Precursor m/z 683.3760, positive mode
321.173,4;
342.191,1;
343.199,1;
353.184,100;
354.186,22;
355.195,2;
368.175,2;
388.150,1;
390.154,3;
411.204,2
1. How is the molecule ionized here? [2M+Na]+
2. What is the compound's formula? C19H26N2O3
3. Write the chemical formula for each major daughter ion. 353.184 C19H26N2NaO3+
4. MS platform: Bruker timsTOF Pro 2
5. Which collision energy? 20 eV
6. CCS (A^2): 254.2
